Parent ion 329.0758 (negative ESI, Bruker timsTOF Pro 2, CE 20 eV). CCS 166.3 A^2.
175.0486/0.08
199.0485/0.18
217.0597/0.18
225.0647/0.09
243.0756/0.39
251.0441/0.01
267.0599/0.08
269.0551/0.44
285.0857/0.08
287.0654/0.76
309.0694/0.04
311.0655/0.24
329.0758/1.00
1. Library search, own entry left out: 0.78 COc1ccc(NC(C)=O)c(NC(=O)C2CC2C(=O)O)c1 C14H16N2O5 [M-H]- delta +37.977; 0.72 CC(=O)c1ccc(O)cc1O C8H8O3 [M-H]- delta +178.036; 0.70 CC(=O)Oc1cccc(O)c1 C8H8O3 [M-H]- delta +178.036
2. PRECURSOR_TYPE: [M-H]-
3. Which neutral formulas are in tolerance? C14H13F3N2O4 (+1.0 ppm), C14H19ClN2O3S (+7.8 ppm), C12H21ClF2N2S2 (+8.5 ppm); 85 CHNOPSFCl formulas within 10 ppm
4. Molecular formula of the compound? C14H13F3N2O4
5. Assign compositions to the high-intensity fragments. 287.0654 C12H10F3N2O3-, 269.0551 C12H8F3N2O2-, 243.0756 C11H10F3N2O-
6. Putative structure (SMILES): CC(=O)Nc1ccc(C(F)(F)F)cc1NC(=O)C1CC1C(=O)O
7. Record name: rac-(1R,2R)-2-{[2-acetamido-5-(trifluoromethyl)phenyl]carbamoyl}cyclopropane-1-carboxylic acid
